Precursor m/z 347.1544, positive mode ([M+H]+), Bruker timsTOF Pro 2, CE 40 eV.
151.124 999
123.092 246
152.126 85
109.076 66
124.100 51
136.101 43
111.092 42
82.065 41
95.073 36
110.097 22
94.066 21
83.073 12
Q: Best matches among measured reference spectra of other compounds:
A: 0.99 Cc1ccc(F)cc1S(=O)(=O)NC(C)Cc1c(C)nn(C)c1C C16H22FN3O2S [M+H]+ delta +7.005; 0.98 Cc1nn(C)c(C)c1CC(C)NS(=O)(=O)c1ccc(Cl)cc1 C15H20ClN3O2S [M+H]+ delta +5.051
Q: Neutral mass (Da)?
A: 346.1463
Q: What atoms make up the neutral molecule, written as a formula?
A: C17H22N4O2S
Q: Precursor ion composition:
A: C17H23N4O2S+
Q: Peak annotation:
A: 151.124 C9H15N2+, 136.101 C8H12N2+, 124.100 C7H12N2+, 123.092 C7H11N2+, 111.092 C6H11N2+, 109.076 C6H9N2+
Q: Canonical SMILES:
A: Cc1ccc(C#N)cc1S(=O)(=O)NC(C)Cc1c(C)nn(C)c1C
Q: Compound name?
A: 5-cyano-2-methyl-N-[1-(1,3,5-trimethyl-1H-pyrazol-4-yl)propan-2-yl]benzene-1-sulfonamide
